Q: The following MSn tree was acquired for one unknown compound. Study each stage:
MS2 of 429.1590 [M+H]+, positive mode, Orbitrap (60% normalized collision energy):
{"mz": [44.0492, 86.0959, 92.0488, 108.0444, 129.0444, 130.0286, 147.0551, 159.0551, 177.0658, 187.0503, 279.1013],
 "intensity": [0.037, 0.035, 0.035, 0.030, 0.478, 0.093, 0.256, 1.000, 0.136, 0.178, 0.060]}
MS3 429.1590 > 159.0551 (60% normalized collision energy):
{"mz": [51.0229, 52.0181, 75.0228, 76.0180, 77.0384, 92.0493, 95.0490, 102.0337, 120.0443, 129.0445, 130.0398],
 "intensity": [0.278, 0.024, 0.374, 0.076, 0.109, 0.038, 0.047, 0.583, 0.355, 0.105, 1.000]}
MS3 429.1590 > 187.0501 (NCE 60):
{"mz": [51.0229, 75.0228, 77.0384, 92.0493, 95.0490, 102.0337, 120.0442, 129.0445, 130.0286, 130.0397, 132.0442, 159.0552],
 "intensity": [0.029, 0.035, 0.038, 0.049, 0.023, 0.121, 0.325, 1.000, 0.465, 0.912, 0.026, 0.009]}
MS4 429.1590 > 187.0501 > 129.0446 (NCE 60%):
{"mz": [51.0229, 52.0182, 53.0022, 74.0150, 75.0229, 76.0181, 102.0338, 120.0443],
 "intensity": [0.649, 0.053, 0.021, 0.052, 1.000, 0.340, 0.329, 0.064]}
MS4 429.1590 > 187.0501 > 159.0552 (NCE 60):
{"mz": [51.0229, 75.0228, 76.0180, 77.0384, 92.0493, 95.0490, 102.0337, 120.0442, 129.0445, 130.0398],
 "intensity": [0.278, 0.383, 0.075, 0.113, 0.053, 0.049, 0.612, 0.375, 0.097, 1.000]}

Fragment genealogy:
C21H25N4O4S+ -(C12H18N2O3S)-> C9H7N2O+
C21H25N4O4S+ -(C11H18N2O2S)-> C10H7N2O2+ -(C2H2O2)-> C8H5N2+
C21H25N4O4S+ -(C11H18N2O2S)-> C10H7N2O2+ -(CO)-> C9H7N2O+
Q: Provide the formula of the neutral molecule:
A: C21H24N4O4S
Q: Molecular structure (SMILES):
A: CCCCN(C)S(=O)(=O)c1ccc(NC(=O)Cn2cnc3ccccc3c2=O)cc1
Q: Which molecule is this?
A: N-{4-[butyl(methyl)sulfamoyl]phenyl}-2-(4-oxoquinazolin-3(4H)-yl)acetamide
